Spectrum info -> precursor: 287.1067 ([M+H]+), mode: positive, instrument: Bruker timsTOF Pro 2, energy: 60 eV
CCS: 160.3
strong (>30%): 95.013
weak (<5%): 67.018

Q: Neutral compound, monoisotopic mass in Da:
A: 286.0987
Q: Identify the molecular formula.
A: C12H18N2O4S
Q: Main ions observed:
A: 95.013 C5H3O2+, 67.018 C4H3O+
Q: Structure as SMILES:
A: CCS(=O)(=O)NC1CCN(C(=O)c2ccoc2)CC1
